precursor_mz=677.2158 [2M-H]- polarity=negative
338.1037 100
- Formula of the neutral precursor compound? C19H17NO5
- Instrument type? Bruker timsTOF Pro 2
- Collision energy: 20 eV
- Collision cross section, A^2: 253.2
